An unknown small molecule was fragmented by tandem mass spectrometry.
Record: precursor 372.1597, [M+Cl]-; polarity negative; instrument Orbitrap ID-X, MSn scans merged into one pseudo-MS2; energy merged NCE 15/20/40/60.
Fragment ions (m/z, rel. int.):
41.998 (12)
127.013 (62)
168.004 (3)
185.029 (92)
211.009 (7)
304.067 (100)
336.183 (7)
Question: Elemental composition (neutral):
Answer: C19H23N5O
Question: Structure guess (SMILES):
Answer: C1CCCC(c2nncn2CC)N1C(=O)Cc1c[nH]c2ccccc12
Question: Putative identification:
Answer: 1-[2-(4-ETHYL-4H-1,2,4-TRIAZOL-3-YL)PIPERIDIN-1-YL]-2-(1H-INDOL-3-YL)ETHAN-1-ONE
